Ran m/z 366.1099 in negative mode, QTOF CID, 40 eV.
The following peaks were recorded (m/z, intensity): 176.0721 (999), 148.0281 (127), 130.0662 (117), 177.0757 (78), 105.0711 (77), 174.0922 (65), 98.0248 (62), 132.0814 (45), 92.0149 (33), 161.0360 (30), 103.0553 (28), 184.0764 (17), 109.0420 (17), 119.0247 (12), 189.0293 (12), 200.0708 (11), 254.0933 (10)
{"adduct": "[M-H]-", "formula": "C19H17N3O5", "smiles": "O=C(O)C1Cc2ccccc2CN1C(=O)CCc1nc(-c2ccoc2)no1"}
